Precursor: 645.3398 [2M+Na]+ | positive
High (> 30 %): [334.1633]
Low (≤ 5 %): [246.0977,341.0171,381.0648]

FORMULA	C17H21N5O
INSTRUMENT	Bruker timsTOF Pro 2
COLLISION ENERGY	40 eV
CCS	250.5
